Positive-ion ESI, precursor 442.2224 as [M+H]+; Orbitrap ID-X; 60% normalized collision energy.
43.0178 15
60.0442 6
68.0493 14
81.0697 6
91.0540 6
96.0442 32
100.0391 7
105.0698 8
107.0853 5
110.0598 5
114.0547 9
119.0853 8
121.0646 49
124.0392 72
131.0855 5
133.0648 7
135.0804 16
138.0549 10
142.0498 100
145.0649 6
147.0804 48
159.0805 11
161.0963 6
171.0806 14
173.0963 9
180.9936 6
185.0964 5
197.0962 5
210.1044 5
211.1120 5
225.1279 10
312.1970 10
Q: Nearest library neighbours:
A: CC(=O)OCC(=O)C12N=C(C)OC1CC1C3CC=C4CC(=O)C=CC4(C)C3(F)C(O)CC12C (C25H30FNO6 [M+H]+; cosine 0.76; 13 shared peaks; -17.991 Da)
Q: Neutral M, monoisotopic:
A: 441.2151
Q: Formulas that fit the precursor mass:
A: C25H31NO6 (0.0 ppm), C16H33F2N7OS2 (-1.1 ppm), C19H32N5O5P (+2.3 ppm), C17H34F2N5O2PS (+2.8 ppm), C18H28FN7O5 (+3.5 ppm); 50 CHNOPSFCl formulas within 5 ppm
Q: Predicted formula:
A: C25H31NO6
Q: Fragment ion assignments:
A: 147.0804 C10H11O+; 142.0498 C6H8NO3+; 124.0392 C6H6NO2+; 121.0646 C8H9O+; 96.0442 C5H6NO+
